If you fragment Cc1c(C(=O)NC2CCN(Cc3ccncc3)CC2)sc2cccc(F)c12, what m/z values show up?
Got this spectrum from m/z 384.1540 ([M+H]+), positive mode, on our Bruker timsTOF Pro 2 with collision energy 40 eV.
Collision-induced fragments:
{"moz": [193.0128,175.1241,165.0179,80.0508,92.0506], "intensity": [100,16,6,3,2], "annotation": ["C10H6FOS+","","C9H6FS+","",""]}
